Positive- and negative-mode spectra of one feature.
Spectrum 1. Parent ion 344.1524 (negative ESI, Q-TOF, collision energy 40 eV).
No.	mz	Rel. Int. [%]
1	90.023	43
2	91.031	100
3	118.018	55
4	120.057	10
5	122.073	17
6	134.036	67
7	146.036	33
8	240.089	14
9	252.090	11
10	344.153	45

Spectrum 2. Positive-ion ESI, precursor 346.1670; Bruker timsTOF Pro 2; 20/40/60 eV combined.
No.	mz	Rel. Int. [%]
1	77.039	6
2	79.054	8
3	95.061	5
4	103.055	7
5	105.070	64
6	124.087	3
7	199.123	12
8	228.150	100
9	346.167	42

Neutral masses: 345.1597 from 344.1524 as [M-H]-; 345.1597 from 346.1670 as [M+H]+.
{"formula": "C20H19N5O", "fragments": "from the [M+H]+ precursor, 228.150 C14H18N3+; 199.123 C13H15N2+; 105.070 C8H9+; 103.055 C8H7+; 79.054 C6H7+", "smiles": "c1nc2c(n1CCc1ccccc1)CCN(C(=O)c1cc(C#N)c[nH]1)C2", "name": "5-[1-(2-phenylethyl)-1H,4H,5H,6H,7H-imidazo[4,5-c]pyridine-5-carbonyl]-1H-pyrrole-3-carbonitrile"}
